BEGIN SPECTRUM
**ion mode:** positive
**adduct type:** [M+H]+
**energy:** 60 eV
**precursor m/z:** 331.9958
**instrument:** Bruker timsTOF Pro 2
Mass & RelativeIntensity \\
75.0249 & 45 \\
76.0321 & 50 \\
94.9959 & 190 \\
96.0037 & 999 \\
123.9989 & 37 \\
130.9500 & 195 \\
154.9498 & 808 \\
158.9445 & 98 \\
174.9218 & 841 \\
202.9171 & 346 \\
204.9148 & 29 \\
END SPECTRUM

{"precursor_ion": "C12H15BrNO3S+", "formula": "C12H14BrNO3S", "smiles": "O=C(CCS(=O)(=O)c1cccc(Br)c1)NC1CC1"}
